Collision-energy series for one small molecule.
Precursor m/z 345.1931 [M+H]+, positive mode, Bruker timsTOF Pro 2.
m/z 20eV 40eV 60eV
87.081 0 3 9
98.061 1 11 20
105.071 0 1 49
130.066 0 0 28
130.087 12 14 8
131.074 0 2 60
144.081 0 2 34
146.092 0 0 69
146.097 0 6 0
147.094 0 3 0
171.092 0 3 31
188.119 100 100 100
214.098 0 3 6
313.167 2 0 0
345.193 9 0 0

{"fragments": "188.119 C11H14N3+; 171.092 C11H11N2+; 130.087 C6H12NO2+; 105.071 C8H9+; 98.061 C5H8NO+", "formula": "C18H24N4O3", "smiles": "COC(=O)NC(C(=O)Nc1cc(-c2cc(C)cc(C)c2)n[nH]1)C(C)C", "name": "methyl N-(1-{[3-(3,5-dimethylphenyl)-1H-pyrazol-5-yl]carbamoyl}-2-methylpropyl)carbamate"}
